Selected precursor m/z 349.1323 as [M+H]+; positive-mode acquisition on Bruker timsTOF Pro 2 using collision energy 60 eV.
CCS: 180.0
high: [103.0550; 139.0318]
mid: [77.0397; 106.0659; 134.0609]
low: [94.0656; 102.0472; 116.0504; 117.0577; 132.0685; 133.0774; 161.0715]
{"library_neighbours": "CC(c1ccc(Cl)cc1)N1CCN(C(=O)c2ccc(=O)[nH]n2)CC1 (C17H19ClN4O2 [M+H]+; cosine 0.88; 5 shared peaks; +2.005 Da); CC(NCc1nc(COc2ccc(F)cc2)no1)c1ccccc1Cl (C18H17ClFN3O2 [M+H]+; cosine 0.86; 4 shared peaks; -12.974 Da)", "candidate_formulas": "C15H22ClFN2O4 (-0.5 ppm), C18H21ClN2O3 (+2.7 ppm), C10H22F2N4O5S (-8.3 ppm); 90 CHNOPSFCl formulas within 10 ppm", "formula": "C18H21ClN2O3", "groups": "ester; methoxy; tertiary amine; benzene ring; piperidine; aryl chloride", "smiles": "c1(C(C)N2CCC(c3ocnc3C(=O)OC)CC2)ccc(Cl)cc1"}
